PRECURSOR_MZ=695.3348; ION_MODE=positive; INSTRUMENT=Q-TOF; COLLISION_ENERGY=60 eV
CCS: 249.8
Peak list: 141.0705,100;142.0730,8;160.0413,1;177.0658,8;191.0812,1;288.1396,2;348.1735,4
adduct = [2M+H]+
formula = C21H21N3O2
smiles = CN(Cc1ccc2ccccc2c1)C(=O)c1ccc(CNC(N)=O)cc1
